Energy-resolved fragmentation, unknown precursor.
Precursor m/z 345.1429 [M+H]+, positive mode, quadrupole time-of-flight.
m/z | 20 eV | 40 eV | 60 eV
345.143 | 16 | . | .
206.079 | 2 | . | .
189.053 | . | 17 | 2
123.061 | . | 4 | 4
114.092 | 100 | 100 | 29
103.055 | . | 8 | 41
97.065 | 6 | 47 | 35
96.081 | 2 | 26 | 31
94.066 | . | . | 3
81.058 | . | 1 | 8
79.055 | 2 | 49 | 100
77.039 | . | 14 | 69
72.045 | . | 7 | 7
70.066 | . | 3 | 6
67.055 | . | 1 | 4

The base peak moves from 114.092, C6H12NO+, at the lowest energy to 79.055, C6H7+, at the highest.
Fragments	189.053 C9H8F3O+; 114.092 C6H12NO+; 103.055 C8H7+; 97.065 C6H9O+; 96.081 C6H10N+; 79.055 C6H7+
Formula	C16H19F3N2O3
Smiles	O=C(NCCc1ccccc1OC(F)(F)F)NC1CC2CCC1O2
Name	3-{7-oxabicyclo[2.2.1]heptan-2-yl}-1-{2-[2-(trifluoromethoxy)phenyl]ethyl}urea
